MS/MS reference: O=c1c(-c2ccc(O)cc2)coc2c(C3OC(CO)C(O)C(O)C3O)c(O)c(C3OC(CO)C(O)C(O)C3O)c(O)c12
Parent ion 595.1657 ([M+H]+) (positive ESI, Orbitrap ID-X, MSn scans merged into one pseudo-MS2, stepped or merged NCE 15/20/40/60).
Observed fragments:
strong [above 30% of base peak]: 295.061, 307.061, 325.071, 337.071, 351.087, 379.082, 457.113 | medium [5-30%]: 294.053, 308.068, 321.076, 355.081, 409.092, 421.092, 427.104, 439.103, 475.124, 481.113, 523.124, 559.145, 595.167
